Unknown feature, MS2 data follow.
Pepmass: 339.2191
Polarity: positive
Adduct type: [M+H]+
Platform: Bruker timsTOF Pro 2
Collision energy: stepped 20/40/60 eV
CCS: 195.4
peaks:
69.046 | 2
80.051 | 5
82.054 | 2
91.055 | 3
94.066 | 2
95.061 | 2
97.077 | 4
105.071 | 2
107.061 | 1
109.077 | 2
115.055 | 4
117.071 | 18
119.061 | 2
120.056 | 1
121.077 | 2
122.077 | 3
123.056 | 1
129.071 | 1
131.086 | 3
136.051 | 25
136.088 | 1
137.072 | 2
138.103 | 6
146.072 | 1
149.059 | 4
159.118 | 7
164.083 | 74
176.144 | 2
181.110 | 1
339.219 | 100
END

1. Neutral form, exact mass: 338.2107
2. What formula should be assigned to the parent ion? C20H27N4O+
3. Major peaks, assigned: 164.083 C8H10N3O+; 159.118 C12H15+; 138.103 C7H12N3+; 136.051 C6H6N3O+; 117.071 C9H9+
4. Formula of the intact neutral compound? C20H26N4O
5. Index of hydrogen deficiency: 10
6. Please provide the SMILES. Cn1cc(NC(=O)NCC2CCc3ccccc3CC2)c(C2CC2)n1
